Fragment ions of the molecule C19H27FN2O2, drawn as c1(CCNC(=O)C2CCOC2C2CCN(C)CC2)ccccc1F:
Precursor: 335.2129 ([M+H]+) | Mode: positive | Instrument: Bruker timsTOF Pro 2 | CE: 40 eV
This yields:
MEDIUM [5-30%]: 168.139 [C10H18NO+], 140.088 [C8H11FN+] | LARGE [>30%]: 335.214 [C19H28FN2O2+], 292.171 [C17H23FNO2+], 274.161 [C17H21FNO+], 196.134 [C11H18NO2+], 178.124, 123.061 [C8H8F+]
CCS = 176.5
